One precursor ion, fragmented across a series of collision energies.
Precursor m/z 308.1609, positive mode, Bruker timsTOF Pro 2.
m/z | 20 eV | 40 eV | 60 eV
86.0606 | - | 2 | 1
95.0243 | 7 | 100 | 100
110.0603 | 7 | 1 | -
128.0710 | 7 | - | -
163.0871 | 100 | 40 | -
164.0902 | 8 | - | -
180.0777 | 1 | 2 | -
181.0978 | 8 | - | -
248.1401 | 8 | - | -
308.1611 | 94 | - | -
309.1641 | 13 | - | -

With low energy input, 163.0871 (C9H11N2O+) is the prominent product ion; with high energy input, 95.0243 (C4H3N2O+) is.
{"adduct": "[M+H]+", "fragments": "163.0871 C9H11N2O+; 95.0243 C4H3N2O+", "formula": "C15H21N3O4", "smiles": "O=C(O)CC1CN(C(=O)c2ccn(C3CCCC3)n2)CCO1"}
